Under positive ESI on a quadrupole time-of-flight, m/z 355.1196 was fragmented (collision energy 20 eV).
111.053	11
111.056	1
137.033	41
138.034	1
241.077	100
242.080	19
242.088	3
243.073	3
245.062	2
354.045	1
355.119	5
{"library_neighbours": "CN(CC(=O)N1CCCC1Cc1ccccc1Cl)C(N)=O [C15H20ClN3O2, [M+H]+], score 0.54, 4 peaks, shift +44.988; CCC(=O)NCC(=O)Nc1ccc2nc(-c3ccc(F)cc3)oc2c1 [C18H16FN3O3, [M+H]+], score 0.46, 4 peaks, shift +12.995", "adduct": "[M+Na]+", "formula": "C16H20N4O2S", "fragments": "241.077 C12H14N2NaS+; 137.033 C4H6N2NaO2+; 111.053 C3H8N2NaO+", "smiles": "CNC(=O)CNC(=O)Nc1nc(C)c(Cc2cccc(C)c2)s1"}
